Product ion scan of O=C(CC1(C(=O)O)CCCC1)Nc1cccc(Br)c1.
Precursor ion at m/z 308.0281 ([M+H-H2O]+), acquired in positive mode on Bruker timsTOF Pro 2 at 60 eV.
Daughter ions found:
ProductMz,INTENSITY
75.023,63
76.031,119
79.055,47
81.069,119
83.086,23
91.042,383
93.057,180
94.042,30
119.036,54
130.066,44
142.949,78
154.950,999
169.961,567
197.952,42
CCS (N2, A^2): 163.0
